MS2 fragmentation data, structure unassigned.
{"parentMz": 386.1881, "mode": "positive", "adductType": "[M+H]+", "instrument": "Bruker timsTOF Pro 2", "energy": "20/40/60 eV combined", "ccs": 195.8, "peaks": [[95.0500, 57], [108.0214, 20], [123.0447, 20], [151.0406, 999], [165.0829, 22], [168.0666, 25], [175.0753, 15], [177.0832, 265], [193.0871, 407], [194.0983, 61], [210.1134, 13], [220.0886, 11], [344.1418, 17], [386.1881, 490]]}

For [M+H]+ the neutral molecule weighs 386.1881 - 1.0073 = 385.1808.
Accurate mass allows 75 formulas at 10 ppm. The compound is C21H24FN3O3 (+1.7 ppm, 11 rings plus double bonds).
Annotated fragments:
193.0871 C11H13O3+, loss of C10H12FN3
177.0832 C10H10FN2+, loss of C11H15NO3
151.0406 C8H7O3+, loss of C13H18FN3
Substructure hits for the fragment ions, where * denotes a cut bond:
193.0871 *C(=O)c1ccc(OC)cc1OC(C)C
177.0832 *CCc1nc2cc(F)ccc2n1C
151.0406 *Oc1cc(OC)ccc1C(*)=O
Solution: N-[2-(5-fluoro-1-methyl-1H-1,3-benzodiazol-2-yl)ethyl]-4-methoxy-2-(propan-2-yloxy)benzamide (C21H24FN3O3), SMILES COc1ccc(C(=O)NCCc2nc3cc(F)ccc3n2C)c(OC(C)C)c1.
